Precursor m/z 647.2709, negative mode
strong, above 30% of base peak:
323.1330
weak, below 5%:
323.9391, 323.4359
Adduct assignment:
[2M-H]-
Suggest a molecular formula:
C18H17FN4O
Instrument:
Bruker timsTOF Pro 2
Energy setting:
40 eV
CCS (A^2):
260.9
